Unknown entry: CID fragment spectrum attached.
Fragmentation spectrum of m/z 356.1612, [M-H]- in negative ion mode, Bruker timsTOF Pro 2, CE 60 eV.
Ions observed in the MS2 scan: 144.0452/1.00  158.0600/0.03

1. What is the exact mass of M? 357.1689
2. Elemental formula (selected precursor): C19H22N3O4-
3. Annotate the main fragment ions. 144.0452 C9H6NO-
4. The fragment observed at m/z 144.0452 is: C9H6NO-
5. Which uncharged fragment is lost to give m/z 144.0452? C10H16N2O3
6. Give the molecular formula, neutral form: C19H23N3O4
7. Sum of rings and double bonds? 10
8. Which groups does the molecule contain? amide, alcohol, benzene ring, pyridine, piperidine
9. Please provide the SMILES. CNC(=O)CC1(O)CCCN(C(=O)Cn2ccc3ccccc3c2=O)C1
